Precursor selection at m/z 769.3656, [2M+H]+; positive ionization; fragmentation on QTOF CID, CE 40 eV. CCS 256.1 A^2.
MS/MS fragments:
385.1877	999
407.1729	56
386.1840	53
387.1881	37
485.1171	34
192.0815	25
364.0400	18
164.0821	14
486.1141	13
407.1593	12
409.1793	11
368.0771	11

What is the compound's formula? C20H24N4O4. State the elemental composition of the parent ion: C40H49N8O8+. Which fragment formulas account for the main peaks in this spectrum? 385.1877 C20H25N4O4+. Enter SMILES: O(C)c1cc(CCN2CC(C(=O)Nc3ccc(N)nc3)CC2=O)ccc1OC.
